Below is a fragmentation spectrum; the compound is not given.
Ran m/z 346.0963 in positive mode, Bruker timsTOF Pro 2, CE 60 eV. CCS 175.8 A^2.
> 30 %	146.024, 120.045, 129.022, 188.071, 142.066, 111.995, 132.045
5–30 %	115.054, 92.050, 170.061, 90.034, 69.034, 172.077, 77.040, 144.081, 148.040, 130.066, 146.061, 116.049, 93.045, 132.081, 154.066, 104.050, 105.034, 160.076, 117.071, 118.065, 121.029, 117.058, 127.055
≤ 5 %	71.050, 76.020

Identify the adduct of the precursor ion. [M+H]+
Neutral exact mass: 345.0880
Assign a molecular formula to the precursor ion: C17H17ClN3O3+
Formula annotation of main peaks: 188.071 C11H10NO2+; 146.024 C8H4NO2+; 142.066 C10H8N+; 129.022 C5H6ClN2+; 120.045 C7H6NO+
Give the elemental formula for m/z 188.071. C11H10NO2+
Which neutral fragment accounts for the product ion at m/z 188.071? C6H7ClN2O
Assigned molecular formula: C17H16ClN3O3
Sum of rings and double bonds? 11
Functional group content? amide; benzene ring; pyridine; aryl chloride
Proposed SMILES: N(C(=O)c1ccccc1NC(=O)C1CCOC1)c1ccc(Cl)cn1
Which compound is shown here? N-{2-[(5-chloropyridin-2-yl)carbamoyl]phenyl}oxolane-3-carboxamide
